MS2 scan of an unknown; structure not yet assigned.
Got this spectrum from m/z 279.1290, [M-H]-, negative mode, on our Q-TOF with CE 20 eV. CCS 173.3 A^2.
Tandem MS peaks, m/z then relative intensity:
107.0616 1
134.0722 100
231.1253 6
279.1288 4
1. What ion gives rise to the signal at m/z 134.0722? C7H8N3-
2. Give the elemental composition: C13H20N4OS
3. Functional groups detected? urea, thioether, pyrimidine
4. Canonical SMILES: CCC(CSC)NC(=O)Nc1cnc(C2CC2)nc1
5. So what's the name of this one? 1-(2-cyclopropylpyrimidin-5-yl)-3-[1-(methylsulfanyl)butan-2-yl]urea
